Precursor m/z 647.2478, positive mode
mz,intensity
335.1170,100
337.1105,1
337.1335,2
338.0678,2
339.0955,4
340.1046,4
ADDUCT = [2M+Na]+
FORMULA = C15H18F2N2O3
INSTRUMENT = Bruker timsTOF Pro 2
COLLISION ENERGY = 20 eV
CCS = 235.0
